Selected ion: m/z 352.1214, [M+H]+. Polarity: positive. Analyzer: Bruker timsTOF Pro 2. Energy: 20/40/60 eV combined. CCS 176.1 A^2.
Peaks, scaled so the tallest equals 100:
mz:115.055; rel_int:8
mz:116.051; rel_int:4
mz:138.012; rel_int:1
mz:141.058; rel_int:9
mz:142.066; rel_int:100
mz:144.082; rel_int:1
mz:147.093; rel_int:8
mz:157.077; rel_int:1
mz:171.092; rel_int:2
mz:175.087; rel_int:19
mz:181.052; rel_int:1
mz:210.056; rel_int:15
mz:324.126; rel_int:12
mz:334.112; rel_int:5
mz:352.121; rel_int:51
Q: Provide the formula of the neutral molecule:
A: C20H18ClN3O
Q: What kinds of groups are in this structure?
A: lactam; tertiary amine; benzene ring; pyridine; piperazine; aryl chloride
Q: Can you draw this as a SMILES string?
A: O=C1NCCN(Cc2cccc3cccnc23)C1c1ccccc1Cl
